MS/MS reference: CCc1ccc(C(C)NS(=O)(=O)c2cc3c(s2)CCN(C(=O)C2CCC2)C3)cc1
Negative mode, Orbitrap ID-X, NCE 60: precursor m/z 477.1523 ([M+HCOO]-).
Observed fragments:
MZ                  Relative intensity  assignment
===========================================================
63.9618             100                 O2S-
97.0287             8
98.0606             7                   C5H8NO-
109.0111            17                  C6H5S-
115.0395            5
123.0143            4
146.0966            74                  C10H12N-
192.0478            5                   C10H10NOS-
220.0791            58                  C12H14NOS-
234.0822            3
264.0690            4
284.0411            7                   C12H14NO3S2-
403.1142            5                   C20H23N2O3S2-
431.1452            6                   C22H27N2O3S2-
